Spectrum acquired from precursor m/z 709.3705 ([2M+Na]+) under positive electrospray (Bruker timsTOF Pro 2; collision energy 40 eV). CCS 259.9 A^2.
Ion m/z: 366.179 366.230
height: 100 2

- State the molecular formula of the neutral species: C19H25N3O3
